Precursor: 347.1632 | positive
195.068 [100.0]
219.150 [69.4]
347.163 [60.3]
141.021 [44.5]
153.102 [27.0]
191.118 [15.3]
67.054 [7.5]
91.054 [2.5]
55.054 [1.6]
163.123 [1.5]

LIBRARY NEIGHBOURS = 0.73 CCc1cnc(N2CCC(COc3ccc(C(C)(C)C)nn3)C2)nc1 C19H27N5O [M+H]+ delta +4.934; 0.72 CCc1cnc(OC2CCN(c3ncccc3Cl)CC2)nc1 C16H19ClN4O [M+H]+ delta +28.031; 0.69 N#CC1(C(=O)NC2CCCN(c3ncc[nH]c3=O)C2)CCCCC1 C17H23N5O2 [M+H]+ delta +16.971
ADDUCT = [M+H]+
FORMULA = C18H23ClN4O
PRECURSOR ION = C18H24ClN4O+
SMILES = c1(N2CCC(n3nc(C(C)(C)C)ccc3=O)CC2)ccncc1Cl
INSTRUMENT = Orbitrap ID-X
COLLISION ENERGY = 45% (normalized)
